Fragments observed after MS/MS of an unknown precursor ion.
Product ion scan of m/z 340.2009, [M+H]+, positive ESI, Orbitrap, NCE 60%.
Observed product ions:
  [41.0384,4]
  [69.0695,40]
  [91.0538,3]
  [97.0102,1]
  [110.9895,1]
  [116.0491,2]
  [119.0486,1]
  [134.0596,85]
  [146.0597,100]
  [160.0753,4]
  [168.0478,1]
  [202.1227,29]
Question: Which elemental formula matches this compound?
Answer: C20H25N3O2
Question: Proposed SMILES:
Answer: CCC(C)C(C(=O)NCCn1cccc1)N1Cc2ccccc2C1=O
